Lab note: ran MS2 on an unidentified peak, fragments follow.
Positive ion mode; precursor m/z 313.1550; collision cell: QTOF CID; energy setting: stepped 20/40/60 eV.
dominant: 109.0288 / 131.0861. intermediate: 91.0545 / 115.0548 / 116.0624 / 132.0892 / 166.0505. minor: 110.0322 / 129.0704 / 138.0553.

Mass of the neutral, [M+H]+ basis: 313.1550 - 1.0073 = 312.1477 Da
Considering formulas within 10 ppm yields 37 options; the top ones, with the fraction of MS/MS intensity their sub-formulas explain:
C18H20N2O3 +1.1 ppm, 96%
C15H21FN2O4 -2.6 ppm, 96%
C15H24N2O3S -9.7 ppm, 96%
Tied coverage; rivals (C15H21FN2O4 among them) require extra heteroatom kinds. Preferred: C18H20N2O3, +1.1 ppm, RDBE 10.
Candidate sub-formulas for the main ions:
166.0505 C8H8NO3+, loss of C10H13N
138.0553 C7H8NO2+, loss of C11H13NO
131.0861 C10H11+, loss of C8H10N2O3
116.0624 C9H8+, loss of C9H13N2O3
115.0548 C9H7+, loss of C9H14N2O3
109.0288 C6H5O2+, loss of C12H16N2O
91.0545 C7H7+, loss of C11H14N2O3; benzyl/tropylium
Fragmentation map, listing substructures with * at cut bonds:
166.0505 *C(=O)CNC(=O)c1ccoc1C
138.0553 *CNC(=O)c1ccoc1C
131.0861 *Cc1ccc(C2CC2)cc1
116.0624 *c1ccc(C2CC2)cc1
The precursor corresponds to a C18H20N2O3 species with structure Cc1occc1C(=O)NCC(=O)NCc1ccc(C2CC2)cc1.
